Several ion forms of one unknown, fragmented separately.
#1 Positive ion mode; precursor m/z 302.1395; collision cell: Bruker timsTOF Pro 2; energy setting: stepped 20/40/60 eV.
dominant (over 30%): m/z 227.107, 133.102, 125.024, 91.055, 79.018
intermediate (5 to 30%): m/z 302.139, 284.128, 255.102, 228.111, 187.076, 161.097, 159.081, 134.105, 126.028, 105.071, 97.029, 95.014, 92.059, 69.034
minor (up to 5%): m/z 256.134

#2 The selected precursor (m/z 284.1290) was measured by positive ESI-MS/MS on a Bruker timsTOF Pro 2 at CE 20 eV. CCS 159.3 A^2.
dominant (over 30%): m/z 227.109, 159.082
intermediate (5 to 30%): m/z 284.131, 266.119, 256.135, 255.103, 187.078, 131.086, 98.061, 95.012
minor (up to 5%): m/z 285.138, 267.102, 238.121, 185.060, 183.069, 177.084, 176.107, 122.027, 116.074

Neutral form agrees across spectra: 301.1322 from 302.1395 as [M+H]+, 301.1323 from 284.1290 as [M+H-H2O]+.
formula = C17H19NO4
fragments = from the [M+H-H2O]+ precursor, 256.135 C16H18NO2+; 227.109 C15H15O2+; 159.082 C11H11O+; 131.086 C10H11+; 95.012 C5H3O2+
smiles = CC(C)(Cc1ccccc1)C(=O)NCc1ccc(C(=O)O)o1
